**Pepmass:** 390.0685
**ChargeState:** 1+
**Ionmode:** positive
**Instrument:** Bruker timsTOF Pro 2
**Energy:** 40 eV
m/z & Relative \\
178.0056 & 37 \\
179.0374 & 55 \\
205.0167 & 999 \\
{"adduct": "[M+H]+", "neutral_mass": "389.0601", "candidate_formulas": "C17H8FN9S (+1.2 ppm), C18H16ClN3O3S (+2.9 ppm), C16H18ClF2N3S2 (+3.5 ppm); 184 CHNOPSFCl formulas within 10 ppm", "formula": "C18H16ClN3O3S", "fragments": "205.0167 C10H6ClN2O+; 179.0374 C9H8ClN2+", "name": "1-(3-chlorophenyl)-N-[3-(ethanesulfonyl)phenyl]-1H-pyrazole-4-carboxamide", "smiles": "CCS(=O)(=O)c1cccc(NC(=O)c2cnn(-c3cccc(Cl)c3)c2)c1"}
